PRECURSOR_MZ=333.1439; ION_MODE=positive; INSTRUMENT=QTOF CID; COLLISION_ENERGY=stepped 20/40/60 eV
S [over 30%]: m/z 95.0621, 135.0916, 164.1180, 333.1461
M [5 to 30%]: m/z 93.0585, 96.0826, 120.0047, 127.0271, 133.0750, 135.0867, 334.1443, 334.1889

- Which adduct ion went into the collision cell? [M+Na]+
- Uncharged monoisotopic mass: 310.1542
- What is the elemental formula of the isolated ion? C16H18N6NaO+
- What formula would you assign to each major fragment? 164.1180 C9H14N3+; 135.0916 C8H11N2+; 95.0621 C5H7N2+
- What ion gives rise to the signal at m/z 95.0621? C5H7N2+
- Precursor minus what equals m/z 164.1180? C7H4N3NaO
- Predicted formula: C16H18N6O
- Rings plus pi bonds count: 11
- Key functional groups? tertiary amine, pyridine, pyrrolidine, pyrazole
- Structure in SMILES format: Cn1cc(C2CCCN2Cc2nc(-c3ccccn3)no2)cn1
